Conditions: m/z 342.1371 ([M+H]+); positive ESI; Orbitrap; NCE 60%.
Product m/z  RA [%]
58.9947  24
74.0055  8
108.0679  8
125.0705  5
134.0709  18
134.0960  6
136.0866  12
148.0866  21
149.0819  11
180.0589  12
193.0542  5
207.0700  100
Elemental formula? C17H19N5OS. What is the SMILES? O=C(Nc1ccc(C)cc1)C(C)Sc1nc2nc(C)cc(C)n2n1. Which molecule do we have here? 2-[(5,7-dimethyl[1,2,4]triazolo[1,5-a]pyrimidin-2-yl)sulfanyl]-N-(4-methylphenyl)propanamide.
